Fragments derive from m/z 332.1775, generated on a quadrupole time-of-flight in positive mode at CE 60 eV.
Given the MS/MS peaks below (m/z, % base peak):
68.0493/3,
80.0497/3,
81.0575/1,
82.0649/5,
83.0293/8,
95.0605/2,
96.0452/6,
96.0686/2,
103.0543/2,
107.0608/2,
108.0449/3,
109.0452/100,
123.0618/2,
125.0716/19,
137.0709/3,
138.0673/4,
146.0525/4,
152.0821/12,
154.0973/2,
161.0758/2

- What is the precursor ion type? [M+H]+
- Monoisotopic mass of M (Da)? 331.1696
- Ion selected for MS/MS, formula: C18H23FN3O2+
- What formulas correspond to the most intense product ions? 152.0821 C7H10N3O+, 109.0452 C7H6F+, 82.0649 C5H8N+
- Formula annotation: C18H22FN3O2
- Detected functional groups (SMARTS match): amide, phenol, benzene ring, pyrazole, aryl fluoride
- SMILES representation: CC(CC(=O)N1CCc2c(O)nn(C)c2C1)Cc1cccc(F)c1
